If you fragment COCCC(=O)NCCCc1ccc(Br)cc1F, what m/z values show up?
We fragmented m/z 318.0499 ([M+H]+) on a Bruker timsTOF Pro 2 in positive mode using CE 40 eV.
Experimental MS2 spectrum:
232.014:10 <C9H12BrFN+>
214.987:3 <C9H9BrF+>
186.956:100 <C7H5BrF+>
136.069:6 <C9H9F+>
135.062:3 <C9H8F+>
Ion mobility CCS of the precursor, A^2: 160.4
